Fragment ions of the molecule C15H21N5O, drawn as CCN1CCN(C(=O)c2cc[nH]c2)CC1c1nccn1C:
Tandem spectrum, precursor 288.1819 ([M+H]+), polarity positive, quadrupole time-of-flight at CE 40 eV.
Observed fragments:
Strong [30-100%]	94.029, 113.108
Medium [5-30%]	83.060, 84.069, 84.081, 206.129
Weak [0-5%]	111.092, 112.101
Collision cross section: 163.5
